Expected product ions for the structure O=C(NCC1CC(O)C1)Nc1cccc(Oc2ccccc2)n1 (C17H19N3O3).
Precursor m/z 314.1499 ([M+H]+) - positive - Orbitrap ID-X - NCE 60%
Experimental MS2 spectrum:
#Mass;rel_int;annotation
67.0543;18;C5H7+
93.0448;100;C5H5N2+
95.0492;13;C6H7O+
115.0544;14;
137.0347;14;C6H5N2O2+
170.0603;79;C11H8NO+
187.0868;40;C11H11N2O+
213.0662;21;C12H9N2O2+
